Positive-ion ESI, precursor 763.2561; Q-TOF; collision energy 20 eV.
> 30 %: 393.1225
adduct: [2M+Na]+
formula: C20H19FN2O4
rdbe: 12
